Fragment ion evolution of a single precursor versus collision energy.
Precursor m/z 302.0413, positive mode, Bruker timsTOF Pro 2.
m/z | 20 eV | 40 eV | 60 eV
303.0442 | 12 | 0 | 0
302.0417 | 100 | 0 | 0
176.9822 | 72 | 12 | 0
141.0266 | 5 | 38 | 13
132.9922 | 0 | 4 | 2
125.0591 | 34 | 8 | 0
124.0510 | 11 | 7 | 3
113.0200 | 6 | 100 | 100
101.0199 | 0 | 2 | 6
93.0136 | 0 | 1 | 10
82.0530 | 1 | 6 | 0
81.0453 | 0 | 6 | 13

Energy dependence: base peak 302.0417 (C11H10F2N3O3S+) at low CE -> 113.0200 (C6H3F2+) at high CE.
1. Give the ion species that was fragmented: [M+H]+
2. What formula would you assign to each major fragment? 176.9822 C6H3F2O2S+; 124.0510 C5H6N3O+; 113.0200 C6H3F2+
3. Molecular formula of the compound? C11H9F2N3O3S
4. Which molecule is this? N-(5-cyclopropyl-1,3,4-oxadiazol-2-yl)-2,3-difluorobenzene-1-sulfonamide
5. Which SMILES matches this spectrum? O=S(=O)(Nc1nnc(C2CC2)o1)c1cccc(F)c1F
